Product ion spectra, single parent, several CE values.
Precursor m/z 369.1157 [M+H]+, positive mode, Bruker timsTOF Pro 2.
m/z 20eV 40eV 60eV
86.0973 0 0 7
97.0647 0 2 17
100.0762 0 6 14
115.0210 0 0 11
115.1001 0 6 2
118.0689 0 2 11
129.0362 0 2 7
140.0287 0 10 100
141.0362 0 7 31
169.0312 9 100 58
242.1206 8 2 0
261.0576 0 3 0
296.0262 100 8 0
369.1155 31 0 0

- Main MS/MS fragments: 296.0262 C12H11ClN3O2S+; 118.0689 C5H12NS+; 115.0210 C5H7OS+; 100.0762 C5H10NO+; 97.0647 C6H9O+
- Determine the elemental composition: C16H21ClN4O2S
- Best-matching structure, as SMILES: CCN(CC)C(=O)CSc1nnc(COc2ccccc2Cl)n1C
- Compound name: 2-({5-[(2-chlorophenoxy)methyl]-4-methyl-4H-1,2,4-triazol-3-yl}sulfanyl)-N,N-diethylacetamide
